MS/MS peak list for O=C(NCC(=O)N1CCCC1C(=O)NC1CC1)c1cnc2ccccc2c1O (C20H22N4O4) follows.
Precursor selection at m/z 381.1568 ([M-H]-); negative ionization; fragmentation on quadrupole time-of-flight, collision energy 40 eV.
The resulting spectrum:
mz 114.0566 intensity 26
mz 128.0508 intensity 46 C9H6N-
mz 143.0385 intensity 11
mz 144.0457 intensity 99 C9H6NO-
mz 153.0445 intensity 13 C10H5N2-
mz 153.0671 intensity 73 C7H9N2O2-
mz 153.1036 intensity 39 C8H13N2O-
mz 169.0407 intensity 48 C10H5N2O-
mz 183.0568 intensity 100 C11H7N2O-
mz 199.0516 intensity 26 C11H7N2O2-
mz 266.0937 intensity 42 C15H12N3O2-
mz 381.1587 intensity 47 C20H21N4O4-
CCS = 191.0
